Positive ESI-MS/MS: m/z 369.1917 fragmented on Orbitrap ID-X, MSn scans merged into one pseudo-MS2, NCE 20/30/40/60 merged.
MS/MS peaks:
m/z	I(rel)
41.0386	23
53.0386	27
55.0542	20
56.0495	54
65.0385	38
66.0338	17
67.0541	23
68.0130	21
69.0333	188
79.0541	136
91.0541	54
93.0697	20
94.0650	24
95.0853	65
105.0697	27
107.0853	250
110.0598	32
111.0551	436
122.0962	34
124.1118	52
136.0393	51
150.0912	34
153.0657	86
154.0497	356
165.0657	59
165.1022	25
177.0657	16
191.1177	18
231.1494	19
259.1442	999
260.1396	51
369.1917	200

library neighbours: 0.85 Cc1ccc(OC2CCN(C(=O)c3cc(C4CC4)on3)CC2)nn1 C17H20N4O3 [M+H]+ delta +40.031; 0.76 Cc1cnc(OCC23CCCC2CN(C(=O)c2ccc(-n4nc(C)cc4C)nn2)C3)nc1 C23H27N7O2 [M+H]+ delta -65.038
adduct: [M+H]+
neutral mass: 368.1848
candidate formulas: C12H28N6O5S (+0.6 ppm), C20H24N4O3 (-1.1 ppm), C13H30ClN6O2P (-3.3 ppm); 30 CHNOPSFCl formulas within 5 ppm
formula: C20H24N4O3
precursor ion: C20H25N4O3+
smiles: Cc1cnc(OCC23CCCC2CN(C(=O)c2cc(C4CC4)on2)C3)nc1
